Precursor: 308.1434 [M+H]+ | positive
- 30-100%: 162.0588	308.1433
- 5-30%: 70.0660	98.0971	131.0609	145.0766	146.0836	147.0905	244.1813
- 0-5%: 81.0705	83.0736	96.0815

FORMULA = C15H21N3O2S
PRECURSOR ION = C15H22N3O2S+
GROUPS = sulfonamide; benzene ring; imidazole
SMILES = Cc1cc2ncn(S(=O)(=O)N3CCCCCC3)c2cc1C
NAME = 1-(azepane-1-sulfonyl)-5,6-dimethyl-1H-1,3-benzodiazole
INSTRUMENT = Bruker timsTOF Pro 2
COLLISION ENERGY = 20/40/60 eV combined
CCS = 171.0
